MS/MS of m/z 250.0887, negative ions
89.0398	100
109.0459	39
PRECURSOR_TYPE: [M-H]-
Formula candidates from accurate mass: C13H14FNO3 (+0.8 ppm), C9H13N7S (+2.6 ppm), C11H14ClN5 (+8.8 ppm); 16 CHNOPSFCl formulas within 10 ppm
Composition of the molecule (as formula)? C13H14FNO3
Can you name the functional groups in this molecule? carboxylic acid; amide; benzene ring; aryl fluoride
What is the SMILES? Cc1ccc(C(=O)NC2(C(=O)O)CCC2)cc1F
MS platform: Bruker timsTOF Pro 2
CE: 60 eV
CCS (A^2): 161.3
